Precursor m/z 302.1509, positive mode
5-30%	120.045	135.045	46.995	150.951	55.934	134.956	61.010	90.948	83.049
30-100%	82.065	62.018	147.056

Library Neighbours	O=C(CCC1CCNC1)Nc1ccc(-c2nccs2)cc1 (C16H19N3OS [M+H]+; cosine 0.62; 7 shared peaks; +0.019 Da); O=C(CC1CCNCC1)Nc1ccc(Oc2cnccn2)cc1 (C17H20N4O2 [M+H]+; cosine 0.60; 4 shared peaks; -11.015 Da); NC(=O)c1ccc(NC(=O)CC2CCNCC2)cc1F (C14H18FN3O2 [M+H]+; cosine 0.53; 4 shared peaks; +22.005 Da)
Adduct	[M+H]+
Neutral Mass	301.1426
Formula	C16H19N3O3
Fragments	147.056 C8H7N2O+; 120.045 C7H6NO+; 82.065 C5H8N+
Smiles	c1ccc2c(c1)OCC(c1noc(CC3CCNCC3)n1)O2
Instrument	Orbitrap ID-X
Collision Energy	NCE 60
